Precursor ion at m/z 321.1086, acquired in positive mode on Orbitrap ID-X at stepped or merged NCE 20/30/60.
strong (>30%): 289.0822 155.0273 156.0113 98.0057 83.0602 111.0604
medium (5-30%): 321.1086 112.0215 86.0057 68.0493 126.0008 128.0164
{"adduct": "[M+H]+", "formula": "C13H18F2N2O3S", "smiles": "c1nc(COC)sc1C(=O)NCC1(O)CCC(F)(F)CC1"}
